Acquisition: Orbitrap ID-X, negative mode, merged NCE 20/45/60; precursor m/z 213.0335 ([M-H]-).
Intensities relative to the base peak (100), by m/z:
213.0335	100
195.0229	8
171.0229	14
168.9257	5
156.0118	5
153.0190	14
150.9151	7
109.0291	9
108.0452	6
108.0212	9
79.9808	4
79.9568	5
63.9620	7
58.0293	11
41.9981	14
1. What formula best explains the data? C8H10N2O3S
2. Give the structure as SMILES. CC(=O)NS(=O)(=O)c1ccc(N)cc1
3. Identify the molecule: sulfacetamide
